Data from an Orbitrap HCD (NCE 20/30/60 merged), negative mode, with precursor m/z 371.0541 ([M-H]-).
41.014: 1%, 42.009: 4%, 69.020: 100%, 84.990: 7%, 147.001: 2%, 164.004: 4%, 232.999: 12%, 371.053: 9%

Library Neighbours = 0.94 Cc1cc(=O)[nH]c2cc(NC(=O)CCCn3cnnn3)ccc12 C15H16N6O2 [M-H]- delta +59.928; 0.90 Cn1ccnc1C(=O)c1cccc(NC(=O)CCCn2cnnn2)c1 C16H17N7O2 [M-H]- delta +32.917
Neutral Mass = 372.0616
Candidate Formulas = C9H16F4N2O7S (-0.2 ppm), C13H11F3N6O2S (-0.7 ppm), C15H15ClF2N4OS (-2.5 ppm); 89 CHNOPSFCl formulas within 5 ppm
Formula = C13H11F3N6O2S
Precursor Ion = C13H10F3N6O2S-
Groups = amide; benzene ring; thiazole; trifluoromethyl
Smiles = O=C(CCCn1cnnn1)Nc1nc2ccc(OC(F)(F)F)cc2s1
